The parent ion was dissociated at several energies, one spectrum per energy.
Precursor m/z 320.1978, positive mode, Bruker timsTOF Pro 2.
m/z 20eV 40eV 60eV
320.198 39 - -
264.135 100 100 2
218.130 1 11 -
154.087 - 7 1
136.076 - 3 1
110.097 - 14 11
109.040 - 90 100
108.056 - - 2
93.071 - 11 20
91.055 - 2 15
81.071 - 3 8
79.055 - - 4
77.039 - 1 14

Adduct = [M+NH4]+
Formula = C17H22N2O3
Smiles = CCNCc1cccc(NC(=O)C2(C(=O)O)CC=CCC2)c1
